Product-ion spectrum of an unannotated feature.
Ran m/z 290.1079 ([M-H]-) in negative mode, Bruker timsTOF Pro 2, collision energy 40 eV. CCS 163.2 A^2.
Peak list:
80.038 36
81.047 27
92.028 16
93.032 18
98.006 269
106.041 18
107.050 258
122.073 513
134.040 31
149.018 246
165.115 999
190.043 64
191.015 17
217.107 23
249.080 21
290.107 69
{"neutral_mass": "291.1154", "precursor_ion": "C13H16N5OS-", "formula": "C13H17N5OS", "rdbe": "8", "groups": "amide; tertiary amine; piperazine; imidazole", "smiles": "Cc1nscc1C(=O)N1CCN(C)C(c2ncc[nH]2)C1"}
